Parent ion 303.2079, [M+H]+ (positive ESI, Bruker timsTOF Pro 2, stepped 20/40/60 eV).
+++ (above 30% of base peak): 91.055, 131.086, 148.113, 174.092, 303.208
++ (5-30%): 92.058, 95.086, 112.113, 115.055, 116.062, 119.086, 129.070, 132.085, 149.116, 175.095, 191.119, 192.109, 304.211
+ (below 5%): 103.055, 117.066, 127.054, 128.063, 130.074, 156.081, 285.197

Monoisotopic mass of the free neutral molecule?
302.1994
Write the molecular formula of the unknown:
C18H26N2O2
Precursor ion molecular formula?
C18H27N2O2+
Product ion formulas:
191.119 C11H15N2O+, 174.092 C11H12NO+, 148.113 C10H14N+, 131.086 C10H11+, 129.070 C10H9+, 116.062 C9H8+, 112.113 C7H14N+, 91.055 C7H7+
List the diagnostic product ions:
91.055 = benzyl/tropylium
Hydrogen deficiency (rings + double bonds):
7
Functional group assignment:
alcohol, urea, benzene ring
Structure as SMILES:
O=C(NC1CCCC1CCO)N1CCc2ccccc2CC1
